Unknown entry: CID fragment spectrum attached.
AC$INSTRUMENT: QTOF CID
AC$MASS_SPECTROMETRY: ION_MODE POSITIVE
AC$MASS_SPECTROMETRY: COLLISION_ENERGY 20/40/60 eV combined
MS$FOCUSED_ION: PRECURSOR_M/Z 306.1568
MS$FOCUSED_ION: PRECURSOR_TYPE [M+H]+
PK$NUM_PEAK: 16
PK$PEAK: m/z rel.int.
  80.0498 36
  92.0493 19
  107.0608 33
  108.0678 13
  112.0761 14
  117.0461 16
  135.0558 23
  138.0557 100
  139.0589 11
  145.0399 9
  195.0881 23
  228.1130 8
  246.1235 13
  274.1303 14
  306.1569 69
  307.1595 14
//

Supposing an [M+H]+ ion, M works out to 306.1568 - 1.0073 = 305.1495 Da.
Mass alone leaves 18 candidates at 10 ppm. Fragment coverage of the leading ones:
C11H20FN5O4 -1.3 ppm, 80%
C14H19N5O3 +2.4 ppm, 93%
C12H24N3O4P -3.0 ppm, 87%
C9H20ClN9O +5.2 ppm, 81%
C9H17F2N9O -9.5 ppm, 86%
Formula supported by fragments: C14H19N5O3, +2.4 ppm, RDBE 8.
So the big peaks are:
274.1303 C13H16N5O2+, loss of methanol (CH4O)
195.0881 C8H11N4O2+, loss of C6H9NO
138.0557 C7H8NO2+, loss of C7H12N4O
135.0558 C7H7N2O+, loss of C7H13N3O2
117.0461 C7H5N2+, loss of C7H15N3O3
112.0761 C6H10NO+, loss of C8H10N4O2
107.0608 C6H7N2+, loss of C8H13N3O3
92.0493 C6H6N+, loss of C8H14N4O3
80.0498 C5H6N+, loss of C9H14N4O3
Fragmentation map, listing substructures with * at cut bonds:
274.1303 *C1CN(C(=O)c2cc(C(C)C)on2)CC1c1c[nH]nn1
195.0881 *C(=O)N1CC(OC)C(c2c[nH]nn2)C1
138.0557 *C(=O)c1cc(C(C)C)on1
112.0761 *c1cc(C(C)C)on1
The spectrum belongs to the C14H19N5O3 compound COC1CN(C(=O)c2cc(C(C)C)on2)CC1c1c[nH]nn1.
